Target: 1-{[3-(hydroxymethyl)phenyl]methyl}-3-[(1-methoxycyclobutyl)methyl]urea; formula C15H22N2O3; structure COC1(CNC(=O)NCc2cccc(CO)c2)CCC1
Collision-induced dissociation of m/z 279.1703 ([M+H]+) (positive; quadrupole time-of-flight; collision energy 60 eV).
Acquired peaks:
{"mz": [65.0384,67.0419,67.0545,69.0571,77.0386,79.0542,82.0646,84.0805,91.0543,93.0683,103.0542,105.0697,115.0549,121.0650,127.0529,128.0626,141.0694,153.0714,154.0766],
 "relInt": [125,70,324,55,999,66,78,299,774,33,256,122,157,610,42,192,136,84,90],
 "annotation": ["C5H5+","C4H5N+","C5H7+","C4H7N+","C6H5+","C6H7+","C5H8N+","C5H10N+","C7H7+","C7H9+","C8H7+","C8H9+","","C8H9O+","","","","",""]}
Ion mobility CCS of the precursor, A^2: 162.6
